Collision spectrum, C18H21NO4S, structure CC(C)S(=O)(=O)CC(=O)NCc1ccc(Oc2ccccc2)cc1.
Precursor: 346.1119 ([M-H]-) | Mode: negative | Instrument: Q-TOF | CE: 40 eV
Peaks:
30-100%: 78.986 [CH3O2S-]
5-30%: 240.103 [C15H14NO2-] / 121.033 [C4H9O2S-] / 63.963 [O2S-]
0-5%: 169.066 [C12H9O-] / 238.087 [C15H12NO2-] / 107.017 [C3H7O2S-] / 197.097 / 120.046 [C7H6NO-] / 224.072 [C14H10NO2-]
